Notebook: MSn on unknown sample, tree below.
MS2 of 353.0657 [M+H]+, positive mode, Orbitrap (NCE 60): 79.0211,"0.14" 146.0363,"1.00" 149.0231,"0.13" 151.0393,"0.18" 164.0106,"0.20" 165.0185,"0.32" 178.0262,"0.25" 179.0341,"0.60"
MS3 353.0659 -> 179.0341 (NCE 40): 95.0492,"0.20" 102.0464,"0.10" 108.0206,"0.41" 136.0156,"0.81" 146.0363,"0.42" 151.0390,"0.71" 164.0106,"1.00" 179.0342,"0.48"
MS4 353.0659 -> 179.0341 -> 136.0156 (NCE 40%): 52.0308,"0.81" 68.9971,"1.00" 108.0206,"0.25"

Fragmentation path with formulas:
C19H13O7+ -(C10H6O3)-> C9H7O4+ -(C2H3O)-> C7H4O3+
Molecular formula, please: C19H12O7
Putative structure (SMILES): o1c(=O)ccc2ccc(Oc3cc4cc(OC)c(O)cc4oc3=O)cc12
Structure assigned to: Daphnoretin
